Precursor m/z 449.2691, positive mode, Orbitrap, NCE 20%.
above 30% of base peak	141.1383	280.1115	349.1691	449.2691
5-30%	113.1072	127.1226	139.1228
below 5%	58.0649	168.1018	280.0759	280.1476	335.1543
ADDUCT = [M+H]+
FORMULA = C22H36N6O2S
PRECURSOR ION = C22H37N6O2S+
DIAGNOSTIC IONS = 58.0649 = dimethyliminium
SMILES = CCOC(=O)c1sc2nc(CN(C)C)nc(N(C)CCCN3CCN(C)CC3)c2c1C
